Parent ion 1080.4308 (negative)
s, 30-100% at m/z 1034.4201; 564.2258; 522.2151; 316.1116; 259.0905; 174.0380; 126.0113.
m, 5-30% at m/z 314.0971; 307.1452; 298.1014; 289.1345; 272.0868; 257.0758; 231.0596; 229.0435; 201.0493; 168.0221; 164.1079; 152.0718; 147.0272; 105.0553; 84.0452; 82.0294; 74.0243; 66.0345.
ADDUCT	[M+HCOO]-
FORMULA	C55H66ClN7O9S
SMILES	CC(=O)N1c2ccc(-c3ccc(C(=O)NCCOCCOCCOCC(=O)NC(C(=O)N4CC(O)CC4C(=O)NCc4ccc(-c5scnc5C)cc4)C(C)(C)C)cc3)cc2C(Nc2ccc(Cl)cc2)CC1C
NAME	MZP-54
INSTRUMENT	Orbitrap ID-X
COLLISION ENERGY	NCE 15/20/60 merged
